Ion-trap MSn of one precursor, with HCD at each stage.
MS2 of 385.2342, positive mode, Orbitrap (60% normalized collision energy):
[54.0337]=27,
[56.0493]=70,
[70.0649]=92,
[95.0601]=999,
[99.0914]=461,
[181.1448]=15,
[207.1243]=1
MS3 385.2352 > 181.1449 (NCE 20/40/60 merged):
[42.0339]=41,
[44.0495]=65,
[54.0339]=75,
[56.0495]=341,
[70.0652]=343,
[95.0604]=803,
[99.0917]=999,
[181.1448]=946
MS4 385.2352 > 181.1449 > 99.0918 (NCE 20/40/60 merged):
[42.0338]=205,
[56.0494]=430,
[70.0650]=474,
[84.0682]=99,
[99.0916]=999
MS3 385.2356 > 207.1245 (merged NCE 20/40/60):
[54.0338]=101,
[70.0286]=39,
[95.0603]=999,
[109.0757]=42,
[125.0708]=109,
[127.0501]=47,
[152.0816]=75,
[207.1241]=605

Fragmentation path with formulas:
C20H29N6O2+ -(C11H12N2O2)-> C9H17N4+ -(C4H6N2)-> C5H11N2+
C20H29N6O2+ -(C10H14N2O)-> C10H15N4O+
Determine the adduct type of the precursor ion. [M+H]+
Give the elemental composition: C20H28N6O2
What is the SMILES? CC(C)C(=O)Nc1ccc(NC(=O)N2CCN(Cc3nccn3C)CC2)cc1
